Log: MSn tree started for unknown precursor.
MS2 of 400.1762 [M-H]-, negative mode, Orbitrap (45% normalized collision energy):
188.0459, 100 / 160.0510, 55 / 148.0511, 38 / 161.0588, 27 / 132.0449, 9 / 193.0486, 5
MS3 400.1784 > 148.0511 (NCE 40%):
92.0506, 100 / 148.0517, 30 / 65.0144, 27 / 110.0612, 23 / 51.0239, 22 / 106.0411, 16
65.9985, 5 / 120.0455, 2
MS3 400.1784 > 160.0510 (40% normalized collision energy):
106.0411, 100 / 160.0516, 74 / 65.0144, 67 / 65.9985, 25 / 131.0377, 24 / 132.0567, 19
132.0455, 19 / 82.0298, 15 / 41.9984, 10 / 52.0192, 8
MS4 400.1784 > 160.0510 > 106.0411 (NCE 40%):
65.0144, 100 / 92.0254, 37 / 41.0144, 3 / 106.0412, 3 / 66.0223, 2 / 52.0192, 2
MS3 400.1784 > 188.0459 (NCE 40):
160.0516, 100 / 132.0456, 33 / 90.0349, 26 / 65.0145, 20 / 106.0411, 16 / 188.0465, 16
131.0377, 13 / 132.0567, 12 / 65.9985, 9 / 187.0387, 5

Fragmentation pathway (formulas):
C23H22N5O2- -(C16H16N2O)-> C7H6N3O-
C23H22N5O2- -(C15H16N2O)-> C8H6N3O- -(C3H2O)-> C5H4N3-
C23H22N5O2- -(C14H16N2)-> C9H6N3O2-
- Give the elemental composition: C23H23N5O2
- Give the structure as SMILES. Cc1nc2cc[nH]n2c(=O)c1CC(=O)N(Cc1ccccc1)C(C)c1ccccn1
